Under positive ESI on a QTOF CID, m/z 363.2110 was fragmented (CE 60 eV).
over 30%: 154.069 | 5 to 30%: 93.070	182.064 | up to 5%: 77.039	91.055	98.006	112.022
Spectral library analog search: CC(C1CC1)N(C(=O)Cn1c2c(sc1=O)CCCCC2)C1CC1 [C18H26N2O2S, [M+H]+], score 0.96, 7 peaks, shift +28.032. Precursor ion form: [M+H]+. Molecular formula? C20H30N2O2S. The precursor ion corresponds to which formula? C20H31N2O2S+. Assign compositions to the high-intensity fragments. 182.064 C9H12NOS+; 154.069 C8H12NS+; 98.006 C4H4NS+; 93.070 C7H9+. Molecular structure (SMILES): CC1CCC(N(C(=O)Cn2c3c(sc2=O)CCCCC3)C2CC2)CC1.
